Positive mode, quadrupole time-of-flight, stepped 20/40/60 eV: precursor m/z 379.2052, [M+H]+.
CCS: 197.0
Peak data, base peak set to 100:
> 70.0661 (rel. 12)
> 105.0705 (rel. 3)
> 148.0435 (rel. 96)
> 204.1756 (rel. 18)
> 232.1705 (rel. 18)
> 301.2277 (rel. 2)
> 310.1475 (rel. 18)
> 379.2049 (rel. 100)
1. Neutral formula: C20H30N2O3S
2. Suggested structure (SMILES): c1(C)ccc(CCC2CCN(C(=O)C3CCCN3S(C)(=O)=O)CC2)cc1
